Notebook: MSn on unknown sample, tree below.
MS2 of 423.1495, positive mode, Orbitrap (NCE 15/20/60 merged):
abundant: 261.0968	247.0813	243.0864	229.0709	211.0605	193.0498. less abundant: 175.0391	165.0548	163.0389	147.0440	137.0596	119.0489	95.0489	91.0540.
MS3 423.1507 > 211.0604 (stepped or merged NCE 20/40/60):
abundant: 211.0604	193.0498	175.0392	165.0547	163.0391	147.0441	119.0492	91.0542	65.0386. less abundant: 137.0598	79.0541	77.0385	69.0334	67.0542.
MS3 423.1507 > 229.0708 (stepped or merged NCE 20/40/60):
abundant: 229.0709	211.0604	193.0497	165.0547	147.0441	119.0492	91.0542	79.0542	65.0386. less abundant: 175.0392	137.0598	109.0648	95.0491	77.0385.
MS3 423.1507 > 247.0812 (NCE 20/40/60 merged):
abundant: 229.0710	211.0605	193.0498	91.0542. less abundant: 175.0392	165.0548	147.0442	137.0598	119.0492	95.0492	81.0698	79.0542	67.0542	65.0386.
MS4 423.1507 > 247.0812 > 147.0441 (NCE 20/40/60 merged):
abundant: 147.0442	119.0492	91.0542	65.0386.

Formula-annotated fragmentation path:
C17H27O12+ -(C7H16O7)-> C10H11O5+
C17H27O12+ -(C7H14O6)-> C10H13O6+
C17H27O12+ -(C7H12O5)-> C10H15O7+ -(CH8O5)-> C9H7O2+
{"adduct": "[M+H]+", "formula": "C17H26O12", "class": "Terpene glycosides", "np_class": "Terpenoids / Monoterpenoids / Iridoids monoterpenoids", "smiles": "COC(=O)C1=COC(OC2OC(CO)C(O)C(O)C2O)C2C(CO)C(O)C(O)C12"}
